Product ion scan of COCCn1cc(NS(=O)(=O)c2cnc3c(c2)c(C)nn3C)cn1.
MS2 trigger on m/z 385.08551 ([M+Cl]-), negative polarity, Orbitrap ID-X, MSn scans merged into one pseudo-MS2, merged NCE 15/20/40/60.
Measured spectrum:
mz:63.96220 int:3 <O2S->, mz:146.07237 int:57 <C8H8N3->, mz:190.06233 int:2, mz:210.03442 int:44 <C8H8N3O2S->, mz:349.10875 int:100 <C14H17N6O3S->
